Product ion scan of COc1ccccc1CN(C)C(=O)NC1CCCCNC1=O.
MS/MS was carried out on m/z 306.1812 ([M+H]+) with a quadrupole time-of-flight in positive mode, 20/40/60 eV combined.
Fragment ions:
65.0388 [34] [C5H5+]
84.0811 [21] [C5H10N+]
91.0545 [802] [C7H7+]
93.0701 [85] [C7H9+]
121.0651 [999] [C8H9O+]
152.1074 [104] [C9H14NO+]
155.0819 [79] [C7H11N2O2+]
249.1601 [146] [C14H21N2O2+]
Ion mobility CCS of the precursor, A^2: 168.3
